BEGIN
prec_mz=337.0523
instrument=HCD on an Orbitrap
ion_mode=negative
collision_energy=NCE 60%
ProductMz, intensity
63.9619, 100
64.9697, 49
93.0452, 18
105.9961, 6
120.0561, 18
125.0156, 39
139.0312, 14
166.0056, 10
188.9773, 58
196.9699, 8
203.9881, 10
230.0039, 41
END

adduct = [M-H]-
formula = C14H15ClN4O2S
smiles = Cc1ccc(S(=O)(=O)NC2CN(c3cnccn3)C2)cc1Cl
